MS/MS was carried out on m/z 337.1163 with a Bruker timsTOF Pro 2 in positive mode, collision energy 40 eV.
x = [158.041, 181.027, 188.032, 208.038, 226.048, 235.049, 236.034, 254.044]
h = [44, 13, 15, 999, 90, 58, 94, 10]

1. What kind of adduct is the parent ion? [M+H]+
2. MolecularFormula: C17H15F3N2O2
3. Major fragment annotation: 236.034 C12H5F3NO+, 235.049 C12H6F3N2+, 208.038 C11H5F3N+
4. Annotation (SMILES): O=C(NC1CCOCC1)c1ccc(-c2ccc(F)c(F)c2F)cn1
